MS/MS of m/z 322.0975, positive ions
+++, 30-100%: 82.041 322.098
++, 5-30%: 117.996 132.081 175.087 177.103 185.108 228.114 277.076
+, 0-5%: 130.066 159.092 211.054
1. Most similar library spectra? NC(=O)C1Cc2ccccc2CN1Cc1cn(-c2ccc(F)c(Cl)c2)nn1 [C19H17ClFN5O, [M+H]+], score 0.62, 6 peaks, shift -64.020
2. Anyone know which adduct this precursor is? [M+H]+
3. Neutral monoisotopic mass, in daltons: 321.0896
4. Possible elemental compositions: C13H15N5O3S (+2.1 ppm), C14H8FN9 (+4.8 ppm), C14H16N3O4P (+7.4 ppm); 66 CHNOPSFCl formulas within 10 ppm
5. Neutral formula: C13H15N5O3S
6. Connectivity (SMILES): Cn1nncc1S(=O)(=O)N1Cc2ccccc2CC1C(N)=O
7. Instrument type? Bruker timsTOF Pro 2
8. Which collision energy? 20 eV
9. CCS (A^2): 168.3
